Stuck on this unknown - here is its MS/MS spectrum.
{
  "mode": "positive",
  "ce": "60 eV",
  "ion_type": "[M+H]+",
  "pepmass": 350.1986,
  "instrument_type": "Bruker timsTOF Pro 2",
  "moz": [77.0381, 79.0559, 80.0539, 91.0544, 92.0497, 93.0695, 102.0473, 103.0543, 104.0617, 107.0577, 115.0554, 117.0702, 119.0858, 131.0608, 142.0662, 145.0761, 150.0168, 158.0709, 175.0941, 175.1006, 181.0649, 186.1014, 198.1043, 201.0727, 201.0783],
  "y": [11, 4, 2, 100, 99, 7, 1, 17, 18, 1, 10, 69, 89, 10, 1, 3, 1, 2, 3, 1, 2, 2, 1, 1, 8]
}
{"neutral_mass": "349.1903", "precursor_ion": "C20H24N5O+", "fragments": "119.0858 C9H11+; 117.0702 C9H9+; 104.0617 C8H8+; 92.0497 C6H6N+; 91.0544 C7H7+", "diagnostic_ions": "91.0544 = benzyl/tropylium; 77.0381 = phenyl", "formula": "C20H23N5O", "rdbe": "12", "groups": "urea, benzene ring, pyridine, pyrazole", "smiles": "Cc1ccc(C(C)N(C)C(=O)Nc2ccn(Cc3ccccn3)n2)cc1"}
